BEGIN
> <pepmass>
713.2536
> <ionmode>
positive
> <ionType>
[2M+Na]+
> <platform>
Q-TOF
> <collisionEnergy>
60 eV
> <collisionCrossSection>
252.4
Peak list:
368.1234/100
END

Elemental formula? C17H19N3O5
